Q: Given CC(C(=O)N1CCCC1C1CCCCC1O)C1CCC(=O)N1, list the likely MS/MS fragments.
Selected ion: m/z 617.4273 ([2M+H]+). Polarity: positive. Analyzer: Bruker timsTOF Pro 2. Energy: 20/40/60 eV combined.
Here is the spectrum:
309.218:100 208.171:7 157.101:5 157.094:8 152.145:24 152.071:10 135.117:15 125.098:5 89.035:7
